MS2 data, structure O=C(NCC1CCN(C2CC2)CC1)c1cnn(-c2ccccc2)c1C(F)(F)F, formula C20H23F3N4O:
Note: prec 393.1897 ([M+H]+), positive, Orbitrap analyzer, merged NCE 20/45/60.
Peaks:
strong (>30%): 138.1275 [C9H16N+] 239.0429 [C11H6F3N2O+] 393.1896 [C20H24F3N4O+]
medium (5-30%): 96.0805 [C6H10N+] 219.0367 [C11H5F2N2O+]
weak (<5%): 69.0696 [C5H9+] 70.0648 [C4H8N+] 136.1120 [C9H14N+]
